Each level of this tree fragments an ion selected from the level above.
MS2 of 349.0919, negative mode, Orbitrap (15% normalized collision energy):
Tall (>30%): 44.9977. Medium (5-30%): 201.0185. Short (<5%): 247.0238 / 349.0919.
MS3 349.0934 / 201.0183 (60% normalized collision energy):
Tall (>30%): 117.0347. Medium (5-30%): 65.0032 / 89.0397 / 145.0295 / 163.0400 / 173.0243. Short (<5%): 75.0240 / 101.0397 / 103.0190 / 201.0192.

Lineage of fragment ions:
C17H17O8-, minus C6H12O4 gives C11H5O4-
1. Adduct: [M+HCOO]-
2. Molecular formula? C16H16O6
3. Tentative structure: CC(C)(O)C(O)COc1c2ccoc2cc2oc(=O)ccc12
4. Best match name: Oxypeucedanin
5. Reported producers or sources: Prangos pabularia, Prangos latiloba, Prangos bucharica, among others
